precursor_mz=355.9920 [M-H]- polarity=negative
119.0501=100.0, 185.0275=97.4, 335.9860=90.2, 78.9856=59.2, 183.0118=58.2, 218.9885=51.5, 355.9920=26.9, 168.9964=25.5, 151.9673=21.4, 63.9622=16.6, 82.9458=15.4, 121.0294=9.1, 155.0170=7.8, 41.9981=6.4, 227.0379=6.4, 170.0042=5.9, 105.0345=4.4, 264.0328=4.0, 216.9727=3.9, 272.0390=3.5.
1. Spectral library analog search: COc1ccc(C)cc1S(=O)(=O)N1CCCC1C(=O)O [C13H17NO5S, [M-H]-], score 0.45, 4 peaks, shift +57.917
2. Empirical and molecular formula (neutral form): C12H14Cl2FNO4S
3. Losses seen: FH (hydrogen fluoride) to 335.9860
4. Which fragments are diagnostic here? 41.9981 = cyanate
5. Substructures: amide, sulfone, alcohol, benzene ring
6. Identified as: Florfenicol
7. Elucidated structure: CS(=O)(=O)c1ccc(C(O)C(CF)NC(=O)C(Cl)Cl)cc1
8. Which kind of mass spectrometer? Orbitrap ID-X, MSn scans merged into one pseudo-MS2
9. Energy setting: stepped or merged NCE 15/20/40/60
